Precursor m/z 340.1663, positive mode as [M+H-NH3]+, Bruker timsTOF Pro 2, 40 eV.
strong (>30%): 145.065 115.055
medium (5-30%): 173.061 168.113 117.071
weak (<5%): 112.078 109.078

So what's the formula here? C19H24N4O3. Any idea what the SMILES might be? COc1cccc2c1CCC2(N)C(=O)N1CCC(c2nc(C)no2)CC1.
